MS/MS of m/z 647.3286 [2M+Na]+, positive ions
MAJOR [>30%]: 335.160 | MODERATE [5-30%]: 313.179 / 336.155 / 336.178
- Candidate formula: C16H20N6O
- What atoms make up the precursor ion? C32H40N12NaO2+
- Peak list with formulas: 335.160 C16H20N6NaO+
- RDB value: 10
- MS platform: Bruker timsTOF Pro 2
- Energy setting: 20/40/60 eV combined
- CCS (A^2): 239.4
